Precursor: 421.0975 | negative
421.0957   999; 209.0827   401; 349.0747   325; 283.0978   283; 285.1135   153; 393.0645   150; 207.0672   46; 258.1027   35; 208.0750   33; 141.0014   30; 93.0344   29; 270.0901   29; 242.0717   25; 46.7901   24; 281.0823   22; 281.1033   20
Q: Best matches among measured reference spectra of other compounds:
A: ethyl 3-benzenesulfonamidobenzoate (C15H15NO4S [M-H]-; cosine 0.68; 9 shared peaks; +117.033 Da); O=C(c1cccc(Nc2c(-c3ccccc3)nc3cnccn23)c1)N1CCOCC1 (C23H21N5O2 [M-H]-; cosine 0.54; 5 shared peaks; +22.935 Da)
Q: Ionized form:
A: [M-H]-
Q: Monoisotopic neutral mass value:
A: 422.1049
Q: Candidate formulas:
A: C21H18N4O4S (-0.2 ppm), C16H33Cl2O2PS2 (+2.6 ppm), C22H19FN4S2 (+3.0 ppm), C25H10N8 (+4.6 ppm); 123 CHNOPSFCl formulas within 5 ppm
Q: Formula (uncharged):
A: C21H18N4O4S
Q: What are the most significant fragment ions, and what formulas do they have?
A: 393.0645 C19H13N4O4S-; 209.0827 C12H9N4-; 207.0672 C12H7N4-
Q: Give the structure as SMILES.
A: S(=O)(=O)(Nc1cncc(-c2ccc3ncc(C(=O)OCC)n3c2)c1)c1ccccc1
Q: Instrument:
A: Orbitrap ID-X, MSn scans merged into one pseudo-MS2
Q: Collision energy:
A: NCE 20/40/45/60 merged
